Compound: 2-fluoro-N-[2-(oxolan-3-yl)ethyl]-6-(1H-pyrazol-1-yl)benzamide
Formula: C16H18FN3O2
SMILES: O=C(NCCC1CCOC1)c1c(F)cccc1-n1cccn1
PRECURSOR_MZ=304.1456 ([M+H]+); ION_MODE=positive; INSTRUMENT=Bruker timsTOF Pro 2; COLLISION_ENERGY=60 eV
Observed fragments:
STRONG: [134.040 [C8H5FN+],189.046 [C10H6FN2O+],107.029 [C7H4F+],114.034,163.030,162.035 [C9H5FNO+],141.045 [C9H5N2+],148.020 [C8H3FNO+]]
MEDIUM: [122.017,94.022 [C6H3F+],169.040 [C10H5N2O+]]
Collision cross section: 163.5
